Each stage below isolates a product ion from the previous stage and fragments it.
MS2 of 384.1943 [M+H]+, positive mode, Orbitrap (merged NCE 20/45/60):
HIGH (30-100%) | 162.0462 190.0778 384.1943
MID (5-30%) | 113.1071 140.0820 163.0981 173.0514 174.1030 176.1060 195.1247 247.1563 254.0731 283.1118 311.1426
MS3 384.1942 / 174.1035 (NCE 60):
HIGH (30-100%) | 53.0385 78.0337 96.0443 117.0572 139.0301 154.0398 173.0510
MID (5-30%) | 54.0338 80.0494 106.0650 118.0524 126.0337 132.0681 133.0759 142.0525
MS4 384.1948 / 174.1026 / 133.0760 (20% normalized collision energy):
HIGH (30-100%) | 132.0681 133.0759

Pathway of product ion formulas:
C19H23FN7O+, minus C9H11FN4O gives C10H12N3+, minus C2H3N gives C8H9N2+
Question: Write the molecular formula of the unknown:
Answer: C19H22FN7O
Question: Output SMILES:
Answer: Cc1nc(C(=O)N(C)C)nc(N2CCC(Nc3ncc(C#N)cc3F)C2)c1C
